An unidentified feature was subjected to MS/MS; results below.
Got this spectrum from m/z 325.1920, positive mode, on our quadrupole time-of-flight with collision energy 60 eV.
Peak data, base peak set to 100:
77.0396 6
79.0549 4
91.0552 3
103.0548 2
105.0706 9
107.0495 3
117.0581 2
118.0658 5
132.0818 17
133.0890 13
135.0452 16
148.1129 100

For [M+H]+ the neutral molecule weighs 325.1920 - 1.0073 = 324.1847.
Accurate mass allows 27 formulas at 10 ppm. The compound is C20H24N2O2 (+2.9 ppm, 10 rings plus double bonds).
Observed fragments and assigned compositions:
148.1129 C10H14N+, loss of C10H11NO2
135.0452 C8H7O2+, loss of C12H18N2
133.0890 C9H11N+, loss of C11H14NO2
132.0818 C9H10N+, loss of C11H15NO2
118.0658 C8H8N+, loss of C12H17NO2
105.0706 C8H9+, loss of C12H16N2O2
77.0396 C6H5+, loss of C14H20N2O2; phenyl
Hence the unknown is Cc1cccc(N2CCN(Cc3cccc(C(=O)O)c3)CC2)c1C, corresponding to C20H24N2O2.
